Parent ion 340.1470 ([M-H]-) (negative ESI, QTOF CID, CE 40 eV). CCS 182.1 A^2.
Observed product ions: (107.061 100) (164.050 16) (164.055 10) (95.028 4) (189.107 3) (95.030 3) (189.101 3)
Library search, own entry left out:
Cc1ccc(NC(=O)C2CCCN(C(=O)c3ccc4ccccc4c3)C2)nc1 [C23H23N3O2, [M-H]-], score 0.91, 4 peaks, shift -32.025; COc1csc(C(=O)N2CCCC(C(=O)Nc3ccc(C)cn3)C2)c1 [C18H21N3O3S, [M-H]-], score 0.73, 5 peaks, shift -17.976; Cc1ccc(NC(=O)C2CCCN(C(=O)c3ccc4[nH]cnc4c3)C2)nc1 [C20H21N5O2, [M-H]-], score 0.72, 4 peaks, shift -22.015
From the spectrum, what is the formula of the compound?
C19H20FN3O2
Label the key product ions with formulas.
107.061 C6H7N2-
What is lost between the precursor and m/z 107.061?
C13H12FNO2
Groups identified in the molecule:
amide; benzene ring; pyridine; piperidine; aryl fluoride
Structure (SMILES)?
Cc1cccc(NC(=O)C2CCCN(C(=O)c3cccc(F)c3)C2)n1
Compound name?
1-(3-fluorobenzoyl)-N-(6-methylpyridin-2-yl)piperidine-3-carboxamide
